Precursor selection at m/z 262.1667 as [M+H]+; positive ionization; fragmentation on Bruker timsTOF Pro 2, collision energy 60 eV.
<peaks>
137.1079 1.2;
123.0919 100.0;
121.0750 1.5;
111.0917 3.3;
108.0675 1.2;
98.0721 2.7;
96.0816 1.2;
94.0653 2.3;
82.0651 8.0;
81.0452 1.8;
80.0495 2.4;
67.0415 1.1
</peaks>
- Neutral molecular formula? C13H19N5O
- Write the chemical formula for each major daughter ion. 123.0919 C7H11N2+; 111.0917 C6H11N2+
- Key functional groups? amide; pyrazole
- Canonical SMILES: Cc1nn(C)c(C)c1CCC(=O)Nc1ccn(C)n1
- Compound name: N-(1-methyl-1H-pyrazol-3-yl)-3-(1,3,5-trimethyl-1H-pyrazol-4-yl)propanamide
